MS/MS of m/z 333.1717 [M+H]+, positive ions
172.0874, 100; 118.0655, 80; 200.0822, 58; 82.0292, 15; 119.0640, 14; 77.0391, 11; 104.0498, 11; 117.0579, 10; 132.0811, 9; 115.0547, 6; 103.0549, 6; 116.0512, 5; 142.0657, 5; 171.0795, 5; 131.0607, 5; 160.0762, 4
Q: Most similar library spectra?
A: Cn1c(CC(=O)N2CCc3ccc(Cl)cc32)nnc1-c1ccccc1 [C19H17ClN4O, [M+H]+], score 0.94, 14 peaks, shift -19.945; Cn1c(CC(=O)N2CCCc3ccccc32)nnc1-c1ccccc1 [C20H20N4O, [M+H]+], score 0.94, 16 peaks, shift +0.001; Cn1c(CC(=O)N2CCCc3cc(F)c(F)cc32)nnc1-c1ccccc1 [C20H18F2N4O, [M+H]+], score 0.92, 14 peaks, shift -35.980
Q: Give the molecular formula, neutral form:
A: C20H20N4O
Q: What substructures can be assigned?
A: amide; benzene ring
Q: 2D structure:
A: CC1Cc2ccccc2N1C(=O)Cc1nnc(-c2ccccc2)n1C
Q: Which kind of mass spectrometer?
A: Bruker timsTOF Pro 2
Q: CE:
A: 60 eV
Q: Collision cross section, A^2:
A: 186.9
